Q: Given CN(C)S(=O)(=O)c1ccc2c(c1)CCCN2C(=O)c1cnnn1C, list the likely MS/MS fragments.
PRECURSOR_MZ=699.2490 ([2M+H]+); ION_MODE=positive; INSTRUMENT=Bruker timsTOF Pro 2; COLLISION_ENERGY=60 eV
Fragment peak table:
pico m/z 241.1088, int. 100 C13H13N4O+
pico m/z 213.1028, int. 6
pico m/z 110.0357, int. 6 C4H4N3O+
pico m/z 172.0763, int. 5
pico m/z 185.1078, int. 3
CCS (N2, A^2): 249.0
